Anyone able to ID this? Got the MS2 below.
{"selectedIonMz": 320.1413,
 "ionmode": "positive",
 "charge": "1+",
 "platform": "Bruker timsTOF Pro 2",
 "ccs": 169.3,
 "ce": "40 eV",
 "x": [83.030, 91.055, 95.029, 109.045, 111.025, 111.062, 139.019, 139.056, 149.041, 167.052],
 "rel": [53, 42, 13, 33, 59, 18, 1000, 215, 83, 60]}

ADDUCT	[M+H]+
NEUTRAL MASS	319.1332
PRECURSOR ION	C16H19FN3O3+
FRAGMENTS	167.052 C9H8FO2+; 149.041 C9H6FO+; 139.056 C8H8FO+; 139.019 C7H4FO2+; 111.025 C6H4FO+; 109.045 C7H6F+; 83.030 C5H4F+
DIAGNOSTIC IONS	109.045 = fluorobenzyl
FORMULA	C16H18FN3O3
RDBE	9
GROUPS	amide; benzene ring; pyrrolidine; aryl fluoride
SMILES	CCOc1c(F)cccc1C(=O)N1CCC(c2nc(C)no2)C1
